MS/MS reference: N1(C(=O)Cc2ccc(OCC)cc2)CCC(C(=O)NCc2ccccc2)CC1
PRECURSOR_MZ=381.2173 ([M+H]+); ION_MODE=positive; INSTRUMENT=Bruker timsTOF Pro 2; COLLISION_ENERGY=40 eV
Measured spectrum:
77.0385/2 [C6H5+] 84.0809/20 [C5H10N+] 91.0542/14 [C7H7+] 94.0652/3 [C6H8N+]
107.0493/45 [C7H7O+] 112.0760/100 [C6H10NO+] 135.0809/37 [C9H11O+] 219.1496/9 [C13H19N2O+]
